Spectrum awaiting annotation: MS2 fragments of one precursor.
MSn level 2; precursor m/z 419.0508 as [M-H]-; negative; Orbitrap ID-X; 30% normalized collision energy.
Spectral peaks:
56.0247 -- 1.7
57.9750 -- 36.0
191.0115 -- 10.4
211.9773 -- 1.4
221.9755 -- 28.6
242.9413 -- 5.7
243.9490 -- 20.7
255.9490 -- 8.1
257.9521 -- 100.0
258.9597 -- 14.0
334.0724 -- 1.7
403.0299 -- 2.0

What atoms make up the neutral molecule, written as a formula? C19H18Cl2N4OS. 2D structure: Cc1cc(C)c(C(=O)CSc2nnc(-c3ccc(Cl)cc3Cl)n2N)c(C)c1. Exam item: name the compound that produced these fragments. 2-{[4-amino-5-(2,4-dichlorophenyl)-4H-1,2,4-triazol-3-yl]sulfanyl}-1-(2,4,6-trimethylphenyl)ethanone.
